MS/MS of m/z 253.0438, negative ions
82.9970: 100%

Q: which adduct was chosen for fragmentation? [M-H]-. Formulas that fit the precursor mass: C14H10N2OS (-1.2 ppm), C6H12ClFN6S (-2.3 ppm), C9H13F2O4P (-3.4 ppm), C5H10F4N2O5 (-5.9 ppm), C12H15O2PS (-7.7 ppm); 27 CHNOPSFCl formulas within 10 ppm. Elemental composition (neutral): C14H10N2OS. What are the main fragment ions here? 82.9970 C4H3S-. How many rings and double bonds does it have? 11. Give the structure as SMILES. O=C(Nc1cccc2ncccc12)c1cccs1. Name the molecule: N-(quinolin-5-yl)thiophene-2-carboxamide. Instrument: Bruker timsTOF Pro 2. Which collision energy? 60 eV. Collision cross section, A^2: 154.7.
